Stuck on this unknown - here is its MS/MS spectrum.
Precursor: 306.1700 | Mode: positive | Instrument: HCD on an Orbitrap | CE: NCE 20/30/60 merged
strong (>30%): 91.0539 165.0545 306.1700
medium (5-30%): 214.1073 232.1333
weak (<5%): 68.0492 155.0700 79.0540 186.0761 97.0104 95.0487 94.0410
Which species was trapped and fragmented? [M+H]+
Identify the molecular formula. C17H23NO4
Structure, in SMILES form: CCOC(=O)C1CCC(C(=O)OCC)N1Cc1ccccc1
